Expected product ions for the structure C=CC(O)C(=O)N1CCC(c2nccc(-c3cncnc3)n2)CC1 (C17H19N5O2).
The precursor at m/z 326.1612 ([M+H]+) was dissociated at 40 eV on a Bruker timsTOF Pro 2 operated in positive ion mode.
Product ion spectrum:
strong (>30%): 197.082 [C11H9N4+] 225.114 [C13H13N4+] 240.125 [C13H14N5+] 280.156 [C16H18N5+]
medium (5-30%): 122.097 [C8H12N+] 159.067 [C8H7N4+] 196.076 199.098 [C11H11N4+] 210.090 211.098 [C12H11N4+] 223.098 [C13H11N4+] 308.151 [C17H18N5O+]
